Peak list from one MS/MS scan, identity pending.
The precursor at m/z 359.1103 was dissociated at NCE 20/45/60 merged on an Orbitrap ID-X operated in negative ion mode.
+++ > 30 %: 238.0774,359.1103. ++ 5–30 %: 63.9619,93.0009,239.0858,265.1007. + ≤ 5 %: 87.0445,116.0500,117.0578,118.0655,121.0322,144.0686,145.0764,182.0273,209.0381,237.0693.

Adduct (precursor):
[M-H]-
Determine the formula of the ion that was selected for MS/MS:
C15H23N2O4S2-
Peak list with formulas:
265.1007 C13H17N2O2S-, 239.0858 C11H15N2O2S-, 238.0774 C11H14N2O2S-, 93.0009 C2H5O2S-, 63.9619 O2S-
Annotate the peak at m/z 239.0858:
C11H15N2O2S-
Molecular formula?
C15H24N2O4S2
How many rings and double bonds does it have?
5
Proposed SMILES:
CCS(=O)(=O)N1CCc2ccc(NS(=O)(=O)CC(C)C)cc2C1
